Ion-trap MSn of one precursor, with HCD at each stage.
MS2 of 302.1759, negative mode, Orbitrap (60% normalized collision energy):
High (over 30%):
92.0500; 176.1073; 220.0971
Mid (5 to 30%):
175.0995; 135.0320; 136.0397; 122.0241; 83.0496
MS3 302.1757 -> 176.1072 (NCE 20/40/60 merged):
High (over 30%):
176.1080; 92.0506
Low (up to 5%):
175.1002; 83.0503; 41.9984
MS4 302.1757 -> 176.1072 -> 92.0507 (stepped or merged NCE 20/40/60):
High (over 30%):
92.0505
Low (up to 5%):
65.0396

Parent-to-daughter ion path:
C18H24NO3- -(C7H10O2)-> C11H14NO- -(C5H8O)-> C6H6N-
In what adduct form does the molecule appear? [M-H]-. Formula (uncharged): C18H25NO3. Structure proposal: CCCCC(=O)Nc1ccc(C(=O)OC2CCCCC2)cc1.
